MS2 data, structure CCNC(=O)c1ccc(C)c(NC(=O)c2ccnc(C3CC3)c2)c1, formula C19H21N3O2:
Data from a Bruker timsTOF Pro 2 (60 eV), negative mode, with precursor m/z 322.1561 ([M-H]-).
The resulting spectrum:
strong (>30%): 118.0658 [C8H8N-] 132.0451 [C8H6NO-] 232.1004 [C16H12N2-] 233.1079 [C16H13N2-] 231.0933 [C16H11N2-] 116.0504 [C8H6N-]
medium (5-30%): 131.0374 [C8H5NO-] 258.1038 288.1133 [C18H14N3O-] 187.0501 [C10H7N2O2-] 175.0513 [C9H7N2O2-] 203.0810 [C11H11N2O2-]
weak (<5%): 157.0396 [C9H5N2O-] 158.0611 [C10H8NO-] 276.1142 [C17H14N3O-] 259.1221
Ion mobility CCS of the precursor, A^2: 189.4
